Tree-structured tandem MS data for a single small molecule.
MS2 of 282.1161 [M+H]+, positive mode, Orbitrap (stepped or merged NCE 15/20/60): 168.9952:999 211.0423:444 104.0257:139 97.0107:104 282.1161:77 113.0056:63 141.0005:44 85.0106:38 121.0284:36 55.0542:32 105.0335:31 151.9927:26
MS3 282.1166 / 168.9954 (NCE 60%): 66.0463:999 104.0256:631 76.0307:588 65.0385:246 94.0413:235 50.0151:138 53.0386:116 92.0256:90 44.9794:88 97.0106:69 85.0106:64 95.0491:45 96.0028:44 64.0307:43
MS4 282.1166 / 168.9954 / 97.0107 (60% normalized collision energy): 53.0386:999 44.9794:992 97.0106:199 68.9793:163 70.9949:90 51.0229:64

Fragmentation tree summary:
C14H20NO3S+, minus C7H15N gives C7H5O3S+, minus C2O3 gives C5H5S+
- Top-ranked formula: C14H19NO3S
- Connectivity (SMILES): CC(C)S(=O)(=O)c1ccccc1C(=O)NC1CCC1
